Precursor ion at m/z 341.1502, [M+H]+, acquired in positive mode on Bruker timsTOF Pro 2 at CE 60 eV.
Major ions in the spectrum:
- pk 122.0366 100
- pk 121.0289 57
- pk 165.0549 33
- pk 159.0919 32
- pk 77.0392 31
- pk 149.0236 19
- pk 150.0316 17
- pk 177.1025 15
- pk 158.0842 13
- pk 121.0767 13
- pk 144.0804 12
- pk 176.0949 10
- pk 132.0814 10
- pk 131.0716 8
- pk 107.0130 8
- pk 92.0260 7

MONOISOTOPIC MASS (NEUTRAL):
340.1423
Assign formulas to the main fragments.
165.0549 C9H9O3+; 159.0919 C10H11N2+; 122.0366 C7H6O2+; 121.0289 C7H5O2+; 77.0392 C6H5+
Neutral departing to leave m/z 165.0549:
C10H12N2O
Predicted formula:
C19H20N2O4
Structural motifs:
amide; lactam; methoxy; benzene ring
Write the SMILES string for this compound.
COc1cccc(C(=O)Nc2ccc3c(c2)CCCC(=O)N3)c1OC
Name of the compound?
2,3-dimethoxy-N-(2-oxo-2,3,4,5-tetrahydro-1H-1-benzazepin-7-yl)benzamide
